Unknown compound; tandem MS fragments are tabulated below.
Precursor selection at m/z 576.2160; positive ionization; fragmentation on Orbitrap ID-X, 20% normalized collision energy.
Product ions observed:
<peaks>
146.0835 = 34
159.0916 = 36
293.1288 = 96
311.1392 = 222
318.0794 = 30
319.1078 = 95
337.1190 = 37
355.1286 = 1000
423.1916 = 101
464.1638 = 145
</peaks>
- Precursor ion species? [M+H]+
- Which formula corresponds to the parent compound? C31H33N3O6S
- Groups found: amide; methoxy; sulfonamide; carbamate; benzene ring; indole
- Compound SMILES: N(C(=O)c1ccc(Cc2cn(C)c3ccc(NC(=O)OC4CCCC4)cc23)c(OC)c1)S(=O)(=O)c1ccccc1C
- Identify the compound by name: zafirlukast
